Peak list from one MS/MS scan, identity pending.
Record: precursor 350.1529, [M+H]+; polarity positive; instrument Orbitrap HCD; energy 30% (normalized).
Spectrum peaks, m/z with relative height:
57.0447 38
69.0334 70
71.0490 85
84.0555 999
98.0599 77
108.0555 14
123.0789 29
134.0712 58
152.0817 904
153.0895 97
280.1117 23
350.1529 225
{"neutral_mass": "349.1460", "precursor_ion": "C17H24N3O3S+", "fragments": "153.0895 C7H11N3O+, 152.0817 C7H10N3O+, 134.0712 C7H8N3+, 84.0555 C3H6N3+, 71.0490 C4H7O+, 69.0334 C4H5O+", "formula": "C17H23N3O3S", "rdbe": "8", "groups": "aniline nitrogen, sulfonamide, benzene ring, pyrazole", "smiles": "c1(S(=O)(=O)Nc2cnn(C3CCOC3)c2)c(C)c(C)cc(C)c1C"}
